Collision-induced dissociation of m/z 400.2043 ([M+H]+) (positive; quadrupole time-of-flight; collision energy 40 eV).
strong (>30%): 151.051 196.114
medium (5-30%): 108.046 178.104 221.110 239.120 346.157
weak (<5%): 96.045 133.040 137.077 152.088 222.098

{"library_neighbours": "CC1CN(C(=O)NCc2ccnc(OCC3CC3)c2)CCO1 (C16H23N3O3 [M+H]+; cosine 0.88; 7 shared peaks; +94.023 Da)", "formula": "C22H26FN3O3", "smiles": "c1(C)cc(C2CN(C(=O)NCc3ccc(OCC4CC4)nc3)CCO2)ccc1F"}
